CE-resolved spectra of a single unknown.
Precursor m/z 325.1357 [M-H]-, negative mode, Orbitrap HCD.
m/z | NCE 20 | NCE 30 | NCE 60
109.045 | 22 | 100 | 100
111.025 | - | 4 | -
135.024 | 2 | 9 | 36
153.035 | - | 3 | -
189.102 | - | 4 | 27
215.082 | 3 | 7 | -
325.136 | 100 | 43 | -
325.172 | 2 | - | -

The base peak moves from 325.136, C19H18FN2O2-, at the lowest energy to 109.045, C7H6F-, at the highest.
Question: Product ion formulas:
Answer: 109.045 C7H6F-
Question: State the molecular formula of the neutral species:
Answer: C19H19FN2O2
Question: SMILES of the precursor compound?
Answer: N(C(=O)Cc1ccc(F)cc1)c1ccc(C)c(N2CCCC2=O)c1
